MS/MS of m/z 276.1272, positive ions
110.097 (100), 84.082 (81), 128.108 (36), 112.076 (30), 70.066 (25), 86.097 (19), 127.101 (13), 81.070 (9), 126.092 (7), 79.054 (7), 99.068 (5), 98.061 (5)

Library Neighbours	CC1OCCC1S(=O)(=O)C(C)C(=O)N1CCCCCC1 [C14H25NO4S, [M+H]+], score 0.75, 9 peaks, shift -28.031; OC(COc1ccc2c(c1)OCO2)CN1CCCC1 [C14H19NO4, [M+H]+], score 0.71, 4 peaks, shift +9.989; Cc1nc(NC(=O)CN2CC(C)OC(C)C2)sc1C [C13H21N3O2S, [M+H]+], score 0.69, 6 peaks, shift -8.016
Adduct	[M+H]+
Candidate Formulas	C12H21NO4S (+2.9 ppm), C15H18ClN3 (+3.6 ppm), C9H20ClF2N3O2 (-4.7 ppm), C13H22FNS2 (+7.8 ppm); 15 CHNOPSFCl formulas within 10 ppm
Formula	C12H21NO4S
Diagnostic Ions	84.082 = tetrahydropyridinium (piperidine type)
Name	2-(oxane-4-sulfonyl)-1-(piperidin-1-yl)ethan-1-one
Smiles	O=C(CS(=O)(=O)C1CCOCC1)N1CCCCC1
Instrument	Bruker timsTOF Pro 2
Collision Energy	60 eV
Ccs	160.3
